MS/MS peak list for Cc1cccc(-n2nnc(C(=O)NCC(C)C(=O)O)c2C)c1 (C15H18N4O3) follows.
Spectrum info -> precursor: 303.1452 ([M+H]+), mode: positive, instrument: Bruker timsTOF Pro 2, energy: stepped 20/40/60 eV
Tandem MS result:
30-100%: m/z 91.054 [C7H7+]; 132.081; 144.081; 172.076; 200.082 [C11H10N3O+]; 229.109 [C12H13N4O+]
5-30%: m/z 143.074; 146.097
CCS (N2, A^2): 174.1
